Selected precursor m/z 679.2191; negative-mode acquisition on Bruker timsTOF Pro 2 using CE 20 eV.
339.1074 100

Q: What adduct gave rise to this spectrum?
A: [2M-H]-
Q: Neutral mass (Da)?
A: 340.1147
Q: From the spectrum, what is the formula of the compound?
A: C15H15F3N4O2
Q: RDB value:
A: 9
